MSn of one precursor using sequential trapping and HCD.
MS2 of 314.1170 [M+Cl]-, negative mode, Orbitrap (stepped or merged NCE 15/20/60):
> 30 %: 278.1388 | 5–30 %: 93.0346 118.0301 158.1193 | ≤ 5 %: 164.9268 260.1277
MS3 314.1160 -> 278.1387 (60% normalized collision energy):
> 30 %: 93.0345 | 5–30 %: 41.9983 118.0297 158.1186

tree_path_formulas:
C15H21ClNO4- -(ClH)-> C15H20NO4-
Formula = C15H21NO4
Class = Benzoic acids and derivatives
Smiles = O=C(O)CCCCCCCNC(=O)c1ccccc1O
Name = Salcaprozic acid
